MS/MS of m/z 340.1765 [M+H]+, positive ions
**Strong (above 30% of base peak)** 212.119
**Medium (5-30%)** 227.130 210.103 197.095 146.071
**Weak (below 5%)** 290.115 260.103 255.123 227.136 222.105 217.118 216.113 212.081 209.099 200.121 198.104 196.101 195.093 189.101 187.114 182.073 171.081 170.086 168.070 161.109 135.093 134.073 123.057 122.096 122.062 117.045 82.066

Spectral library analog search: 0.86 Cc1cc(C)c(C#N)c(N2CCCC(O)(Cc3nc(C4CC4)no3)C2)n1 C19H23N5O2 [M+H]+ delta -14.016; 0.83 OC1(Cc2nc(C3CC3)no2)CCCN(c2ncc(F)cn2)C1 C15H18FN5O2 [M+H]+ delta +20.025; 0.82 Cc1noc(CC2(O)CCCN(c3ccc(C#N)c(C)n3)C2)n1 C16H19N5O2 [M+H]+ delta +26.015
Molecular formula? C18H21N5O2
Major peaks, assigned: 227.130 C13H15N4+, 212.119 C13H14N3+, 146.071 C8H8N3+
Write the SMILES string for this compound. Cc1ccc(C#N)c(N2CCCC(O)(Cc3nc(C4CC4)no3)C2)n1
Name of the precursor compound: 2-{3-[(3-cyclopropyl-1,2,4-oxadiazol-5-yl)methyl]-3-hydroxypiperidin-1-yl}-6-methylpyridine-3-carbonitrile
MS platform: Bruker timsTOF Pro 2
Collision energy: 40 eV
Collision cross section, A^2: 183.8
